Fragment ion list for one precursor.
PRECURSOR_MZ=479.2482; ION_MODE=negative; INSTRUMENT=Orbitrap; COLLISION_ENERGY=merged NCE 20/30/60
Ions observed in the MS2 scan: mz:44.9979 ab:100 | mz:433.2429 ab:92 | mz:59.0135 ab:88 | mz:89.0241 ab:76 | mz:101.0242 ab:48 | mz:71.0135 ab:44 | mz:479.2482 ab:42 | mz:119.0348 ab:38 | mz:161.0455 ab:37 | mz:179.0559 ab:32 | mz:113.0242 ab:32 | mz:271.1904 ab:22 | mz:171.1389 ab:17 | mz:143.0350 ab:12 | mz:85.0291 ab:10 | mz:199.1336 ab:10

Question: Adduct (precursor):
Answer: [M+HCOO]-
Question: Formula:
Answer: C21H38O9
Question: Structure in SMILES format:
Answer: CC(C)CCC1(O)C(=O)C(C)(C)C(OC2OC(CO)C(O)C(O)C2O)C(C)(C)C1O
